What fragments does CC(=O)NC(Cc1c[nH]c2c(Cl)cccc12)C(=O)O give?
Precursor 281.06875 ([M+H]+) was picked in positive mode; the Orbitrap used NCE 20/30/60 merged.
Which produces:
[43.01774, 6] [C2H3O+]; [117.05704, 14] [C8H7N+]; [131.07272, 9] [C9H9N+]; [143.07275, 13] [C10H9N+]; [152.02599, 35] [C8H7ClN+]; [157.07587, 7] [C10H9N2+]; [158.08371, 54] [C10H10N2+]; [164.02611, 14] [C9H7ClN+]; [166.04178, 17] [C9H9ClN+]; [176.02623, 7] [C10H7ClN+]; [180.02110, 35]; [193.05271, 100] [C10H10ClN2+]; [221.04776, 9] [C11H10ClN2O+]; [222.03185, 86] [C11H9ClNO2+]; [235.06346, 76] [C12H12ClN2O+]; [239.05817, 29] [C11H12ClN2O2+]
